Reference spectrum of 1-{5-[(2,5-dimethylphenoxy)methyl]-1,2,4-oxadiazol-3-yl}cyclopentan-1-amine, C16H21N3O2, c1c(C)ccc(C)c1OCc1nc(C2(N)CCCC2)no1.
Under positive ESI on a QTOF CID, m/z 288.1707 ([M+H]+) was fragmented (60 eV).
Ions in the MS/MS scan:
strong (>30%): 77.0394 79.0550 84.0816 105.0707
medium (5-30%): 67.0552 91.0551 94.0658 103.0548 107.0498
weak (<5%): 65.0395 92.0502 121.0653
Ion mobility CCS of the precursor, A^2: 172.5
